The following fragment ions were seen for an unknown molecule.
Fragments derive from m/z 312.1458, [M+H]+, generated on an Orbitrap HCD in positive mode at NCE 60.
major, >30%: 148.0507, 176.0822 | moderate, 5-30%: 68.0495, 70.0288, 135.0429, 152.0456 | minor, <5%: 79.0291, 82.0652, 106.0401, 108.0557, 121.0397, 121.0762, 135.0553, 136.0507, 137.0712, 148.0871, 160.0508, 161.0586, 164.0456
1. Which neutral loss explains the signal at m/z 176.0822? C7H8N2O
2. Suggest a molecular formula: C16H17N5O2
3. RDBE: 11
4. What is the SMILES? O=C(Nc1cnc(CC2CC2)nc1)c1cc(=O)[nH]c(C2CC2)n1
